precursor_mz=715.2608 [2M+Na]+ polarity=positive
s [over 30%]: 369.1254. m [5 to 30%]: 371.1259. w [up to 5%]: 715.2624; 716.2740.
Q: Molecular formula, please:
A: C18H22N2O3S
Q: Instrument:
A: Bruker timsTOF Pro 2
Q: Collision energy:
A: 20 eV
Q: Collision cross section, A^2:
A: 261.0
